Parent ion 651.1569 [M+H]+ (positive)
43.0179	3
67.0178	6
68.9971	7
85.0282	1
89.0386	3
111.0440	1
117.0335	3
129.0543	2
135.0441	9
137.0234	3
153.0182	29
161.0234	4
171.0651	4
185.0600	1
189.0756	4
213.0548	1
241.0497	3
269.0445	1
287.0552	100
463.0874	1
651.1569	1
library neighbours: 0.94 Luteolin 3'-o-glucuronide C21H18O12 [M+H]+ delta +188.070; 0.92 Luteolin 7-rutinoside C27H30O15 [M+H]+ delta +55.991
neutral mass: 650.1483
formula: C29H30O17
fragments: 287.0552 C15H11O6+, 153.0182 C7H5O4+, 135.0441 C8H7O2+
rdbe: 15
class: Phenylpropanoids and polyketides > Flavonoids > Flavonoid glycosides
smiles: C1(OC(C)=O)C(O)C(C)OC(OC2C(Oc3cc(O)c4c(=O)cc(-c5ccc(O)c(O)c5)oc4c3)OC(C(=O)O)C(O)C2O)C1O
instrument: Orbitrap ID-X, MSn scans merged into one pseudo-MS2
collision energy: stepped or merged NCE 20/30/40/60
